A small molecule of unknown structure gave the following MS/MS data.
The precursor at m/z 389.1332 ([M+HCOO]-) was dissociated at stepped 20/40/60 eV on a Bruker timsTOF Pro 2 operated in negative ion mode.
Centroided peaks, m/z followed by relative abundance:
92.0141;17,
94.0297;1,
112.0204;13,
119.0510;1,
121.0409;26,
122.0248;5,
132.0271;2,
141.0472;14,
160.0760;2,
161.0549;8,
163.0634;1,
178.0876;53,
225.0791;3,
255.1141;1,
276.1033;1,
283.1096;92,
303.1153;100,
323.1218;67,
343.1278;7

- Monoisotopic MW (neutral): 344.1348
- Precursor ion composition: C17H20F3N2O5-
- Give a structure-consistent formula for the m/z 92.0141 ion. C5H2NO-
- Which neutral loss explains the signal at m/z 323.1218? CH3FO2
- What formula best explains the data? C16H19F3N2O3
- What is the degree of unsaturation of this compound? 7
- SMILES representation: COc1ccc(CCC(=O)N2CC(C(N)=O)C(C(F)(F)F)C2)cc1
